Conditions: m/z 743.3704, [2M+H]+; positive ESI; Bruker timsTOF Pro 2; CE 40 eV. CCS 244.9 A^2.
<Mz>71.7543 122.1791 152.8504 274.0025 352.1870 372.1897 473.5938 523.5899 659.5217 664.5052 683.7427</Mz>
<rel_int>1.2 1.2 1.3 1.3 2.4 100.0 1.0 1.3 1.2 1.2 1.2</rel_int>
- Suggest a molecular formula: C18H24F3N3O2
- Which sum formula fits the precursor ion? C36H49F6N6O4+
- What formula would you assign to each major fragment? 372.1897 C18H25F3N3O2+
